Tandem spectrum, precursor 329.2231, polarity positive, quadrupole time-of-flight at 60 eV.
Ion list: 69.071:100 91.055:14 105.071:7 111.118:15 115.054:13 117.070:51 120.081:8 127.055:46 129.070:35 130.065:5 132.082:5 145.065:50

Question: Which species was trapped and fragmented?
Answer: [M+H]+
Question: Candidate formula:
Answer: C20H28N2O2
Question: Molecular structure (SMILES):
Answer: CC1(C(=O)N2CC(C(N)=O)C(c3ccccc3)C2)CCCCCC1
